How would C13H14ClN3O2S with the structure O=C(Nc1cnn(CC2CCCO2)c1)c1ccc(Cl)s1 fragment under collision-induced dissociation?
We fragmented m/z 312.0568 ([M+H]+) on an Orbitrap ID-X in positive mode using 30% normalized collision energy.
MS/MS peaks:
43.0177 76
57.0696 31
67.0539 66
84.0805 17
85.0644 100
144.9508 19
227.9993 60
239.9995 10
312.0568 76
